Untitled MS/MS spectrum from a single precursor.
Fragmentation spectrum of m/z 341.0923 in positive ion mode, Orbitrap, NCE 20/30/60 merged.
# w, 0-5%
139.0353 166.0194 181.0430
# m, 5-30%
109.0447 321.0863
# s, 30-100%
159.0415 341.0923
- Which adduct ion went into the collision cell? [M+H]+
- Provide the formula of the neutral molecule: C16H15F3N2OS
- Write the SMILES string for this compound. O=c1nc(SCc2ccc(C(F)(F)F)cc2)c2c([nH]1)CCCC2
